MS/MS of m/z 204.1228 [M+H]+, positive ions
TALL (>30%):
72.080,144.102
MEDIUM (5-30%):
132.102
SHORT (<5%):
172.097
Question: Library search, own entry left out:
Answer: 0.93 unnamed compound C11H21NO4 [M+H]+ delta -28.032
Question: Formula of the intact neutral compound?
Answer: C9H17NO4
Question: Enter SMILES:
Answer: COC(=O)C(NC(=O)C(C)O)C(C)C
Question: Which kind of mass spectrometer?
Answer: Orbitrap ID-X
Question: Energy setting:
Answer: 20% (normalized)
